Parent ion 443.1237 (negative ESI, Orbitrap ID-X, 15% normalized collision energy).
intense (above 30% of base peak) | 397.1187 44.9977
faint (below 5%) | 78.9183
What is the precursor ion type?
[M+HCOO]-
Top-ranked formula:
C19H19ClN6O2
Mass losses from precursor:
CH2O2 (formic acid from the adduct) to 397.1187
What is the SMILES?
Cn1ncc2c1CCN(C(=O)c1ccc(Cn3cc(Cl)cn3)cc1)C2C(N)=O
